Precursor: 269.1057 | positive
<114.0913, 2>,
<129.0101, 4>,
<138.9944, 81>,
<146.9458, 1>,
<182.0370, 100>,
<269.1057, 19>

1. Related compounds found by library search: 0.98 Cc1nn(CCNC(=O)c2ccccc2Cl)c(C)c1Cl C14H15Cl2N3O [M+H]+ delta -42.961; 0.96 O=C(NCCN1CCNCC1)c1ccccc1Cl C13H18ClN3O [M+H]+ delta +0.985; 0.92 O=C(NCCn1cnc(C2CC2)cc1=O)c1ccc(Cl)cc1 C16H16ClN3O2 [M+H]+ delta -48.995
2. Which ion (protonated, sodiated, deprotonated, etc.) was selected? [M+H]+
3. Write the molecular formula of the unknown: C13H17ClN2O2
4. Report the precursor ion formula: C13H18ClN2O2+
5. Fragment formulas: 182.0370 C9H9ClNO+; 138.9944 C7H4ClO+
6. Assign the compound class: Benzene and substituted derivatives / Benzoic acids and derivatives
7. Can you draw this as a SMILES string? O=C(NCCN1CCOCC1)c1ccc(Cl)cc1
8. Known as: moclobemide
9. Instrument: Orbitrap ID-X
10. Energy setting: merged NCE 20/30/60
